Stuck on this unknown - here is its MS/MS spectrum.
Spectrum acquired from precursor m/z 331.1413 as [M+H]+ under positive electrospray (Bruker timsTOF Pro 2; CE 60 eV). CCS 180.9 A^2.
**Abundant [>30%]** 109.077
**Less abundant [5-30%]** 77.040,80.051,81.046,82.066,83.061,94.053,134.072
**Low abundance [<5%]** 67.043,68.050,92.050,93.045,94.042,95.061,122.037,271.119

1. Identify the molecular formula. C16H18N4O4
2. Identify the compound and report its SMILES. COc1ccc(-c2noc(=O)n2CCc2ccnn2C)cc1OC
